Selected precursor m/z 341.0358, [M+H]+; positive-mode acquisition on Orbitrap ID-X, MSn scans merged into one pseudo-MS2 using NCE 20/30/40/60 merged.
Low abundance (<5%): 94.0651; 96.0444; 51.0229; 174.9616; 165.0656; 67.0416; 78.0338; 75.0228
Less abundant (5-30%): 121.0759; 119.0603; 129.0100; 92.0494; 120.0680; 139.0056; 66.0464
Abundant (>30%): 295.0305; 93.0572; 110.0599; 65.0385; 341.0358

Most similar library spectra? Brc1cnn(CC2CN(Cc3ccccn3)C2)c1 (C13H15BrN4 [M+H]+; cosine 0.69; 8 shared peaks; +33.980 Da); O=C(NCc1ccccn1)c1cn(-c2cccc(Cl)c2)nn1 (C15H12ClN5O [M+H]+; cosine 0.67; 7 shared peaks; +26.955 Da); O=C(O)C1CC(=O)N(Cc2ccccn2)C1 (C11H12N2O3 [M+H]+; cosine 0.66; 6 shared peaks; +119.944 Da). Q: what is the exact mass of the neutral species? 340.0285. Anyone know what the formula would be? C14H13ClN2O4S. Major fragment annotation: 295.0305 C13H12ClN2O2S+; 121.0759 C7H9N2+; 93.0572 C6H7N+. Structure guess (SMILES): O=C(O)CN(Cc1ccccn1)S(=O)(=O)c1cccc(Cl)c1.
